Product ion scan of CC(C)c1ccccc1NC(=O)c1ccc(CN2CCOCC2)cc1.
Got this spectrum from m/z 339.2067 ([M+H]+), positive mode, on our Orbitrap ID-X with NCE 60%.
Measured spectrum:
DOMINANT:
91.054, 119.049, 219.104
INTERMEDIATE:
105.070, 107.049, 118.041, 120.080, 160.075, 182.097, 190.122, 210.091, 234.128
